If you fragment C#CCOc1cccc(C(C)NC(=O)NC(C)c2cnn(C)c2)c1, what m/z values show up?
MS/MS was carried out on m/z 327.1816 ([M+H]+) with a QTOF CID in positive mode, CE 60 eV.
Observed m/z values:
mz,intensity,formula
70.030,4,C3H4NO+
77.039,4,C6H5+
80.050,2,C5H6N+
81.045,5,C4H5N2+
82.066,8,
83.061,41,C4H7N2+
91.055,13,C7H7+
95.050,4,C6H7O+
103.055,3,C8H7+
107.050,9,C7H7O+
107.061,2,C6H7N2+
109.076,100,C6H9N2+
110.073,9,C5H8N3+
115.055,10,C9H7+
116.063,5,C9H8+
122.061,3,
124.087,26,C6H10N3+
136.075,12,C8H10NO+
144.058,3,
152.083,7,C7H10N3O+
Collision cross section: 170.7
